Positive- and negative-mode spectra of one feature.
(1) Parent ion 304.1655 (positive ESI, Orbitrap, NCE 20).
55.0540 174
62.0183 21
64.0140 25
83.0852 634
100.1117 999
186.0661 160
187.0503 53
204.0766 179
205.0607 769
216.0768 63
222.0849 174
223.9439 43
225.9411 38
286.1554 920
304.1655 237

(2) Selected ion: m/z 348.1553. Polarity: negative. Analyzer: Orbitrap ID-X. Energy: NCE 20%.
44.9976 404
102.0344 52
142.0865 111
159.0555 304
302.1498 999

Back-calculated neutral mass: 303.1582 from 304.1655 as [M+H]+, 303.1571 from 348.1553 as [M+HCOO]-.
Assigned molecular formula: C16H21N3O3
What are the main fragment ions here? from the [M+HCOO]- precursor, 302.1498 C16H20N3O3-; 159.0555 C9H7N2O-; 142.0865 C7H12NO2-
Translate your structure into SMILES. CCC(C)C(CO)NC(=O)c1nn(C)c(=O)c2ccccc12
